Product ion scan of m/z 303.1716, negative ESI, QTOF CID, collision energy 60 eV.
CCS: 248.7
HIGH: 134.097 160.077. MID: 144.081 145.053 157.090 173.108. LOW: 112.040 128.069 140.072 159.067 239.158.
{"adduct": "[M-H]-", "neutral_mass": "304.1787", "precursor_ion": "C17H23N2O3-", "fragments": "160.077 C10H10NO-, 144.081 C10H10N-, 134.097 C9H12N-", "formula": "C17H24N2O3", "rdbe": "7", "groups": "carboxylic acid; amide; tertiary amine; benzene ring; pyrrolidine", "name": "2-methyl-1-{[(2,4,6-trimethylphenyl)carbamoyl]methyl}pyrrolidine-2-carboxylic acid", "smiles": "Cc1cc(C)c(NC(=O)CN2CCCC2(C)C(=O)O)c(C)c1"}
